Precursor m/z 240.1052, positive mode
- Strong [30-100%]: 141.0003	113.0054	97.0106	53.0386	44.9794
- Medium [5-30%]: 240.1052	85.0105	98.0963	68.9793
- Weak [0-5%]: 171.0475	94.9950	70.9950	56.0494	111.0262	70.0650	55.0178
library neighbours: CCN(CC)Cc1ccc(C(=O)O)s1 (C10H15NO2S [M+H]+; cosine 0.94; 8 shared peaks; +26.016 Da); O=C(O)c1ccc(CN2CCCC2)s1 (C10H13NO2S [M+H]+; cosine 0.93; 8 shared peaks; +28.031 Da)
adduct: [M+H]+
neutral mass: 239.0980
formula: C12H17NO2S
precursor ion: C12H18NO2S+
smiles: CC1CCCN(Cc2ccc(C(=O)O)s2)C1
instrument: Orbitrap ID-X, MSn scans merged into one pseudo-MS2
collision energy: merged NCE 20/30/40/60
